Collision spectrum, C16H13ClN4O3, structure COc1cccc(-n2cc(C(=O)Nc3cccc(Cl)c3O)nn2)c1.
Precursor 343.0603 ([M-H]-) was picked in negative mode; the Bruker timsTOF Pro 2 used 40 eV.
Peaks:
Mass: 107.038 131.038 146.062 151.991 166.007 167.987 191.986 235.050
norm. int.: 37 100 23 62 96 33 72 22
ann: - - - [C7H3ClNO-] - [C7H3ClNO2-] - -
